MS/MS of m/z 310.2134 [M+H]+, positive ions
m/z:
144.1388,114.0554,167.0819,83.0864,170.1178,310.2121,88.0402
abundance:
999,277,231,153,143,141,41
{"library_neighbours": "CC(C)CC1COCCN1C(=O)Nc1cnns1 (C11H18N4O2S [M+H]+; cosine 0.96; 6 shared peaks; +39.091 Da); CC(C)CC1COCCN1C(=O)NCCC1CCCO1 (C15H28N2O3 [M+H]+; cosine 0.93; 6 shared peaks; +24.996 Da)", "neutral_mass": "309.2052", "formula": "C16H27N3O3", "fragments": "167.0819 C8H11N2O2+; 144.1388 C8H18NO+; 114.0554 C5H8NO2+", "smiles": "Cc1noc(C)c1CCNC(=O)N1CCOCC1CC(C)C", "instrument": "Bruker timsTOF Pro 2", "collision_energy": "20 eV"}
